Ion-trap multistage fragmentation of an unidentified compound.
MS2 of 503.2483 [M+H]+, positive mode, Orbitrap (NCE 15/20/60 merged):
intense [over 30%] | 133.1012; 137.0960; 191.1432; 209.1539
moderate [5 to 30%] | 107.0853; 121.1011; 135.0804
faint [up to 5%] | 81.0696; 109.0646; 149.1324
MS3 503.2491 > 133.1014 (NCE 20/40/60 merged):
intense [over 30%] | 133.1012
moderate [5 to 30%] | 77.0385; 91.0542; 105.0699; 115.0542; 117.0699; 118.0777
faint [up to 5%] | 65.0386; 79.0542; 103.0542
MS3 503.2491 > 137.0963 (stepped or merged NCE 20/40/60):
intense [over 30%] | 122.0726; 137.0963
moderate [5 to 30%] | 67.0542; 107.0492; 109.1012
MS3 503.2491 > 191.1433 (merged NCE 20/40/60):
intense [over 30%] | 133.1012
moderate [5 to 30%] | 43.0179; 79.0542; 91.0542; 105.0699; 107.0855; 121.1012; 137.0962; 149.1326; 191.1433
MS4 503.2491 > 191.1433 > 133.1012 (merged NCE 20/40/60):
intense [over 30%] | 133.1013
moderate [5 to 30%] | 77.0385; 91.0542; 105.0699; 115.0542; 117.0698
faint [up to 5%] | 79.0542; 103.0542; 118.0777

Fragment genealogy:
C24H39O11+ -(C14H26O11)-> C10H13+
C24H39O11+ -(C15H26O10)-> C9H13O+
C24H39O11+ -(C11H20O10)-> C13H19O+ -(C3H6O)-> C10H13+
{"formula": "C24H38O11", "np_class": "Terpenoids > Apocarotenoids > Megastigmanes", "name": "Salvionoside B", "smiles": "CC1=CC(=O)CC(C)(C)C1C=CC(C)OC1OC(CO)C(O)C(O)C1OC1OCC(O)(CO)C1O"}
